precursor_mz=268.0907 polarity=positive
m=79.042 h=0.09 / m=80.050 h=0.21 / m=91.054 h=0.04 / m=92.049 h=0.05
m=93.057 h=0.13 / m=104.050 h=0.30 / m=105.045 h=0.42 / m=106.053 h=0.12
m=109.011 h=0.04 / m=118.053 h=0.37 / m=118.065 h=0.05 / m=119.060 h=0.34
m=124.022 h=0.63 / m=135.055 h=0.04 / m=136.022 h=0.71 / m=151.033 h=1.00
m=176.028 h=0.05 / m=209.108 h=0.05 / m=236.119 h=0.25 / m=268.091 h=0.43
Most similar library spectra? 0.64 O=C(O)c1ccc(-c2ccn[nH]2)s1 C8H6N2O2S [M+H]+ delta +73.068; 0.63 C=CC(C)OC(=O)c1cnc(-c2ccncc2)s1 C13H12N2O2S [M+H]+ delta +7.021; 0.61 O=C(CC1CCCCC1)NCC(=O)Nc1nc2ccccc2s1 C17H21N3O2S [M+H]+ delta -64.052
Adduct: [M+H]+
Provide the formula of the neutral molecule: C15H13N3S
Assign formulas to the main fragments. 176.028 C8H6N3S+; 104.050 C7H6N+; 93.057 C6H7N+; 92.049 C6H6N+; 91.054 C7H7+; 80.050 C5H6N+; 79.042 C5H5N+
Can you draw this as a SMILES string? Cc1cccc(Nc2nc(-c3ccncc3)cs2)c1
Which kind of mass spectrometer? Orbitrap ID-X
Energy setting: NCE 60%
